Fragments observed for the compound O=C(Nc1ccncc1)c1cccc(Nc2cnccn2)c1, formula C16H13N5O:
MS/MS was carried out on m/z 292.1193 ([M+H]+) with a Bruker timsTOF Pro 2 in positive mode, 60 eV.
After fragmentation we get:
65.040 <6%> | 75.024 <4%> | 77.040 <19%> | 79.030 <16%>
80.038 <5%> | 89.039 <32%> | 90.035 <5%> | 92.050 <34%>
95.062 <5%> | 96.045 <21%> | 102.035 <61%> | 115.042 <5%>
116.050 <81%> | 117.045 <7%> | 129.046 <12%> | 130.041 <11%>
142.053 <27%> | 143.061 <89%> | 169.064 <65%> | 170.072 <100%>
